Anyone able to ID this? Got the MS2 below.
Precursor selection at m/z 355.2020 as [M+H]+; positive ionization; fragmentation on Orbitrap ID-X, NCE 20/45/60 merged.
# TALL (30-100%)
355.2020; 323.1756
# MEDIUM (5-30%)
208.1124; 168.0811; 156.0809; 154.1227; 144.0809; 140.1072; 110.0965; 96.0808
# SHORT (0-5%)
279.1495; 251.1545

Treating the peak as [M+H]+ leaves a neutral of 355.2020 - 1.0073 = 354.1947 Da.
The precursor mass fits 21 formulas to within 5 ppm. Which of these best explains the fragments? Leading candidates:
C12H28FN6O3P +0.8 ppm, 92%
C21H26N2O3 +1.1 ppm, 100%
C11H24F2N8O3 +2.2 ppm, 83%
Final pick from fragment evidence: C21H26N2O3, at +1.1 ppm, RDBE 10.
What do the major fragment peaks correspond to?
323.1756 C20H23N2O2+, loss of methanol (CH4O)
208.1124 C15H14N+, loss of C6H13NO3
168.0811 C12H10N+, loss of C9H17NO3
154.1227 C9H16NO+, loss of C12H11NO2
140.1072 C8H14NO+, loss of C13H13NO2
110.0965 C7H12N+, loss of C14H15NO3
96.0808 C6H10N+, loss of C15H17NO3
Assign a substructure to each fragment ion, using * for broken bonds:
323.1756 *C(=O)C1=C2Nc3ccccc3C23CCN2CCCC(C(C)O)(C1)C23
Natural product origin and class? Alkaloids / Tryptophan alkaloids
These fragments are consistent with Minovincinine, C21H26N2O3 (C1CN2CCCC3(C(C)O)CC(C(=O)OC)=C4Nc5ccccc5C14C23).
